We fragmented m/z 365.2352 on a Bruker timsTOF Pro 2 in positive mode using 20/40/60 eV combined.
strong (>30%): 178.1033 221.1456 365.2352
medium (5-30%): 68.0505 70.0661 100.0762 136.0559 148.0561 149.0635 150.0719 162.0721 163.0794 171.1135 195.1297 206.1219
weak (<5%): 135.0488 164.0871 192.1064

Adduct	[M+H]+
Formula	C19H29FN4O2
Name	(2S,4R)-N-{1-[5-fluoro-2-(4-methylpiperazin-1-yl)phenyl]ethyl}-4-methoxypyrrolidine-2-carboxamide
Smiles	COC1CNC(C(=O)NC(C)c2cc(F)ccc2N2CCN(C)CC2)C1
